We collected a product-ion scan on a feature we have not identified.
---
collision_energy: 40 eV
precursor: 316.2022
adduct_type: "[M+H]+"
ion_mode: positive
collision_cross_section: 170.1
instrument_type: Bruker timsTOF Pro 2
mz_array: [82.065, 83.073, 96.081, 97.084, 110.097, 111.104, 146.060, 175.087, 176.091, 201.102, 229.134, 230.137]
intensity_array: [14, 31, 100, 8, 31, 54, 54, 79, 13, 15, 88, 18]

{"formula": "C18H25N3O2", "smiles": "CC1C(N2CCOCC2)CCN1CCOc1ccccc1C#N"}
